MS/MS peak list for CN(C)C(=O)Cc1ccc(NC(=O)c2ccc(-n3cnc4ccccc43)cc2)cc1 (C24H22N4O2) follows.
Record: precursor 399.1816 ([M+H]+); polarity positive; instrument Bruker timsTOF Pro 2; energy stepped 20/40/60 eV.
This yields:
big peaks | 194.0847 / 221.0718 / 399.1826
mid-size peaks | 193.0770 / 354.1249
small peaks | 106.0659 / 166.0663 / 192.0693 / 326.1293
CCS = 195.7
